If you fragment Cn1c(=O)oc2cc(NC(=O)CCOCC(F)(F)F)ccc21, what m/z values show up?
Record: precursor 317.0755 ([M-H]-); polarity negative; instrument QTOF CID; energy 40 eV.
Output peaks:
68.9953 999 CF3-
99.0063 955 C2H2F3O-
202.0373 586 C10H6N2O3-
148.0264 445
175.0146 295 C8H3N2O3-
172.0286 233
78.9976 182
217.0605 130
79.0004 116 C2HF2O-
189.0696 64
302.0554 48
